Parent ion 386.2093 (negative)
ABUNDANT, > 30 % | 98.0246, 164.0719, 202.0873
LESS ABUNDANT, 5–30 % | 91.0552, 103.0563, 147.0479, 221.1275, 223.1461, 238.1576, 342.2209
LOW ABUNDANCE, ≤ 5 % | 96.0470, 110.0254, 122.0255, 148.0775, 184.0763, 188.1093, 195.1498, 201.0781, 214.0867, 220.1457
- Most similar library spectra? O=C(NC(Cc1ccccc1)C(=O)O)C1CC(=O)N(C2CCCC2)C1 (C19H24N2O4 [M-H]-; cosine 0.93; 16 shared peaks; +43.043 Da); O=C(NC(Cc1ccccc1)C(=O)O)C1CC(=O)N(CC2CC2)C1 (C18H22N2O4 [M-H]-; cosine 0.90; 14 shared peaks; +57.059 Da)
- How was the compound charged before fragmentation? [M-H]-
- How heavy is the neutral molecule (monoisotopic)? 387.2158
- Formula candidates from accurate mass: C17H36F2NO2PS (-1.7 ppm), C21H29N3O4 (+2.0 ppm), C19H34NO5P (-2.3 ppm), C15H31F2N3O6 (-3.9 ppm), C12H34N7O3PS (-4.1 ppm); 55 CHNOPSFCl formulas within 10 ppm
- What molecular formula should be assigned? C21H29N3O4
- Present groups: carboxylic acid, amide, lactam, tertiary amine, benzene ring, pyrrolidine
- Output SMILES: CCN1CCCC1CN1CC(C(=O)NC(Cc2ccccc2)C(=O)O)CC1=O
- Instrument: Bruker timsTOF Pro 2
- CE: 40 eV
- CCS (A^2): 201.9
